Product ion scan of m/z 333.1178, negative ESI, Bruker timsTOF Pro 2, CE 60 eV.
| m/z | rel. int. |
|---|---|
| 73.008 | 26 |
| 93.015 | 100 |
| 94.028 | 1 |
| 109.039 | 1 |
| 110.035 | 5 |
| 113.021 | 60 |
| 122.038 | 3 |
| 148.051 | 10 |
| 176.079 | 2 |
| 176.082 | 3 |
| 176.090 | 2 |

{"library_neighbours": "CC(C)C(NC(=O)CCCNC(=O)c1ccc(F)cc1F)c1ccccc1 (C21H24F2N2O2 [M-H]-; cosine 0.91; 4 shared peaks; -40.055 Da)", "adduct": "[M-H]-", "neutral_mass": "334.1241", "candidate_formulas": "C18H20ClFN2O (+0.8 ppm), C13H25F3O2S2 (+0.8 ppm), C16H16F2N4O2 (+2.8 ppm), C18H22O4S (+3.6 ppm), C11H16F6N4O (+6.7 ppm); 65 CHNOPSFCl formulas within 10 ppm", "formula": "C16H16F2N4O2", "fragments": "148.051 C7H6N3O-, 113.021 C6H3F2-, 110.035 C4H4N3O-, 93.015 C6H2F-, 73.008 C6H-", "smiles": "O=C(NC1CCCN(c2ncc[nH]c2=O)C1)c1cccc(F)c1F"}
